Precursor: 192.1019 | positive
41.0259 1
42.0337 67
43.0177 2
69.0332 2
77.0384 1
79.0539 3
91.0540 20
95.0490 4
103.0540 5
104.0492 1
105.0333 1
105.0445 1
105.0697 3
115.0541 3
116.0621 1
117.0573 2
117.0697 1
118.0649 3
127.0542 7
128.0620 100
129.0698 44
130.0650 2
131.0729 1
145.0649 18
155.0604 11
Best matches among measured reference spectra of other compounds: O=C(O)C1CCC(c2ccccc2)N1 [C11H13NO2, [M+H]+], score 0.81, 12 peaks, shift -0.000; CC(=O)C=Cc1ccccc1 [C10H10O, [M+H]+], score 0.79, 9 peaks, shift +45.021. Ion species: [M+H]+. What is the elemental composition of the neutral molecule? C11H13NO2. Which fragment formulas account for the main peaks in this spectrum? 129.0698 C10H9+; 128.0620 C10H8+; 42.0337 C2H4N+. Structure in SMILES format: NC1(C(=O)O)CC(c2ccccc2)C1. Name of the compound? 1-amino-3-phenylcyclobutane-1-carboxylic acid. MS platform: Orbitrap ID-X. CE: NCE 60.
